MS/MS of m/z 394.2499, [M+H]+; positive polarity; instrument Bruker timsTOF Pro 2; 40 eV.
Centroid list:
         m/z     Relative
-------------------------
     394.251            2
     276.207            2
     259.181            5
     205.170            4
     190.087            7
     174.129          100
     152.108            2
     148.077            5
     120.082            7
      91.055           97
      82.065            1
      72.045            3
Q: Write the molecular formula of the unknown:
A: C24H31N3O2
Q: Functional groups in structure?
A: amide, tertiary amine, benzene ring, piperidine
Q: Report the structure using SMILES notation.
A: CN(C(=O)CCNC(=O)Cc1ccccc1)C1CCN(Cc2ccccc2)CC1
